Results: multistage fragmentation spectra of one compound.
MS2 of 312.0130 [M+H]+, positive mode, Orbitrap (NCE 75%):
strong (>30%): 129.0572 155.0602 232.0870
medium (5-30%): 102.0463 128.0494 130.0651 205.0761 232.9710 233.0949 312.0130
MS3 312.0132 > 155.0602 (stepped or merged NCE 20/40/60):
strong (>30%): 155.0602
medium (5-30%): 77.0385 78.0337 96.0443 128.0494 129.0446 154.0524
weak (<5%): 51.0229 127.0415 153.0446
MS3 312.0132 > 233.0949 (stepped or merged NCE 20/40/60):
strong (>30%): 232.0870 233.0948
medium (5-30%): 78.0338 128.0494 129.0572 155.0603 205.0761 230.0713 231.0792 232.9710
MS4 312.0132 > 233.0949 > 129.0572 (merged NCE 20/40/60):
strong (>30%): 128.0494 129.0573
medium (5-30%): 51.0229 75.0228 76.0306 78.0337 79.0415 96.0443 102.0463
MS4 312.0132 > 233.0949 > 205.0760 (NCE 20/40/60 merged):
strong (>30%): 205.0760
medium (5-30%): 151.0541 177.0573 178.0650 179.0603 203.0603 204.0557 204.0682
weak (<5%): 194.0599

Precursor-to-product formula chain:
C15H11BrN3+ -(C5H4BrN)-> C10H7N2+
C15H11BrN3+ -(Br)-> C15H11N3+ -(CH2N)-> C14H9N2+
1. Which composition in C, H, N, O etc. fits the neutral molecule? C15H10BrN3
2. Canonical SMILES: Brc1cc(-c2ccccn2)nc(-c2ccccn2)c1
3. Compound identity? 4'-Bromo-2,2':6',2''-terpyridine
